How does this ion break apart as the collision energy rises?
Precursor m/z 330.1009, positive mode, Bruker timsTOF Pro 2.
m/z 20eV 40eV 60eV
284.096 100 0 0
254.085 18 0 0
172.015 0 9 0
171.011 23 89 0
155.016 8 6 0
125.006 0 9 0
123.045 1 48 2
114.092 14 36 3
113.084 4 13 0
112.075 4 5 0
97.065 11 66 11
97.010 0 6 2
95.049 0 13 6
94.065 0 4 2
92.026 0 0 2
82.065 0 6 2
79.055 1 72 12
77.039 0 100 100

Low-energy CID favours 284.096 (C13H18NO4S+), whereas high-energy CID favours 77.039 (C6H5+).
adduct: [M+H]+
fragments: 284.096 C13H18NO4S+, 254.085 C12H16NO3S+, 171.011 C7H7O3S+, 123.045 C7H7O2+, 114.092 C6H12NO+, 113.084 C6H11NO+, 97.065 C6H9O+, 95.049 C6H7O+
formula: C14H19NO6S
smiles: COc1ccccc1S(=O)(=O)NC(C(=O)O)C1CCOCC1
